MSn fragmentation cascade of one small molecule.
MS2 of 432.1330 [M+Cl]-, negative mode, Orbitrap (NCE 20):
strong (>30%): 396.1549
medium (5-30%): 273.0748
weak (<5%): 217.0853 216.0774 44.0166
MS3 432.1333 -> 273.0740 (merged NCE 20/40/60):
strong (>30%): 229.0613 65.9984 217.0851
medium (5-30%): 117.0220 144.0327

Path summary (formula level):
C21H23ClN3O5- -(C8H12ClO)-> C13H11N3O4-
1. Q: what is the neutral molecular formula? C21H23N3O5
2. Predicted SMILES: CCC(Nc1c(Nc2cccc(C(=O)N(C)C)c2O)c(=O)c1=O)c1ccc(C)o1
3. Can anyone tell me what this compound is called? Navarixin
